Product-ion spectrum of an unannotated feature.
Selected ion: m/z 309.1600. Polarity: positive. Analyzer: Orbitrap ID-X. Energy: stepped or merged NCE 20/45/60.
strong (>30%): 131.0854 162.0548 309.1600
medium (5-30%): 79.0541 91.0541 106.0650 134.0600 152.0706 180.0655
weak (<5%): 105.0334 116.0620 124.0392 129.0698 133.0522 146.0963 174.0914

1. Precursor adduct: [M+H]+
2. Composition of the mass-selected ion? C19H21N2O2+
3. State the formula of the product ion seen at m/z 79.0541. C6H7+
4. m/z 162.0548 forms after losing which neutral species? C10H13N
5. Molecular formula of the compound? C19H20N2O2
6. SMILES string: O=C(c1cccc2c1OCCN2)N1CCC(c2ccccc2)C1
